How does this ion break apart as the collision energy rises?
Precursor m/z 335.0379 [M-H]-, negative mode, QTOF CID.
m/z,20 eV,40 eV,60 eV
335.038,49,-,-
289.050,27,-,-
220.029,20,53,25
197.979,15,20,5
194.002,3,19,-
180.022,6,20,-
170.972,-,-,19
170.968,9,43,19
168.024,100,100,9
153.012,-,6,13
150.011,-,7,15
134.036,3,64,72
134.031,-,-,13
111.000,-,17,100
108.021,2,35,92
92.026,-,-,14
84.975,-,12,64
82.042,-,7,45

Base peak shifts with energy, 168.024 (C6H6N3OS-) first, then 111.000 (C6H4Cl-) at the top of the ramp.
Q: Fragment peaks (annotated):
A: 289.050 C13H10ClN4O2-, 197.979 C8H5ClNOS-, 194.002 C9H5ClNO2-, 180.022 C9H7ClNO-, 168.024 C6H6N3OS-, 153.012 C6H5N2OS-, 150.011 C8H5ClN-, 134.036 C6H4N3O-
Q: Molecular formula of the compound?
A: C14H13ClN4O2S
Q: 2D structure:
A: O=C(Nc1cn[nH]c1)C1CSCN1C(=O)c1ccc(Cl)cc1
